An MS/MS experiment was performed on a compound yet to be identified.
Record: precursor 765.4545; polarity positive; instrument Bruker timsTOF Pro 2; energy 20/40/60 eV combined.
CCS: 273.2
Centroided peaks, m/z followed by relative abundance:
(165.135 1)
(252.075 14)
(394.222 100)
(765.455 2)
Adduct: [2M+Na]+
Neutral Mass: 371.2321
Precursor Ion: C40H58N10NaO4+
Fragments: 394.222 C20H29N5NaO2+, 252.075 C12H11N3NaO2+
Formula: C20H29N5O2
Rdbe: 9
Groups: tertiary amine; urea; benzene ring; piperidine
Smiles: C(=O)(NCC(C)c1nc(-c2ccccc2)no1)N1CCC(CN(C)C)CC1
